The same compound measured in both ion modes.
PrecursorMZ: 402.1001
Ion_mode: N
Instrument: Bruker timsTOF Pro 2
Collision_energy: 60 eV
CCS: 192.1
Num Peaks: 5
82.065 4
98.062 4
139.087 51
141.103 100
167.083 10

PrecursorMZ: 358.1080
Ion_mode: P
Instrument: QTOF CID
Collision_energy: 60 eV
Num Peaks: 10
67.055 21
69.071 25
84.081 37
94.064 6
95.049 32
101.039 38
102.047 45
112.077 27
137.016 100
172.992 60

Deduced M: 357.1019 from 402.1001 as [M+HCOO]-; 357.1007 from 358.1080 as [M+H]+.
Give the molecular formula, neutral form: C16H21Cl2N3O2. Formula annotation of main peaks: from the [M+HCOO]- precursor, 167.083 C8H11N2O2-; 141.103 C7H13N2O-; 139.087 C7H11N2O-; 98.062 C5H8NO-; 82.065 C5H8N-. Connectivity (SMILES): CNC(=O)C1CCCC1NC(=O)NC(C)c1ccc(Cl)cc1Cl.
